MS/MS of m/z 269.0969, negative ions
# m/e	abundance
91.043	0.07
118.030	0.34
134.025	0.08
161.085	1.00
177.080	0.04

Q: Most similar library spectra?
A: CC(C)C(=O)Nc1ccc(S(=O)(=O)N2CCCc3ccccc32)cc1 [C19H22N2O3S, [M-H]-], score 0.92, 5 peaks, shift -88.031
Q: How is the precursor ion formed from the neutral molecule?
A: [M-H]-
Q: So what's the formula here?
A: C12H18N2O3S
Q: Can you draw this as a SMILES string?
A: CCCC(=O)Nc1ccc(S(=O)(=O)N(C)C)cc1
Q: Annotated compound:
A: N-[4-(dimethylsulfamoyl)phenyl]butanamide
Q: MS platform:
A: Bruker timsTOF Pro 2
Q: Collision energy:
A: 40 eV
Q: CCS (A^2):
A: 164.6
